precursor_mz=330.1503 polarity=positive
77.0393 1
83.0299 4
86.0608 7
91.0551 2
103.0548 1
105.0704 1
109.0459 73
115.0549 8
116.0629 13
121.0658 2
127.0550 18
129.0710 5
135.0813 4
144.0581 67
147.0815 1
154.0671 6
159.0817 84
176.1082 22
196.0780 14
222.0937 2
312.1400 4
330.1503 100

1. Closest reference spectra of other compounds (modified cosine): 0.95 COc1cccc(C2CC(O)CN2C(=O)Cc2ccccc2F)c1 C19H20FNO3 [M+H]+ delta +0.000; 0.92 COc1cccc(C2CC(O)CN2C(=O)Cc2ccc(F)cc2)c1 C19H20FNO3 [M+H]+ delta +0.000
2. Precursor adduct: [M+H]+
3. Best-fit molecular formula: C19H20FNO3
4. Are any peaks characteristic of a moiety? 109.0459 = fluorobenzyl
5. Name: 2-(3-fluorophenyl)-1-[4-hydroxy-2-(3-methoxyphenyl)pyrrolidin-1-yl]ethan-1-one
6. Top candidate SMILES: C1C(O)CN(C(=O)Cc2cccc(F)c2)C1c1cccc(OC)c1
7. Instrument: Bruker timsTOF Pro 2
8. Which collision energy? 20/40/60 eV combined
9. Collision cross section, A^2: 176.9
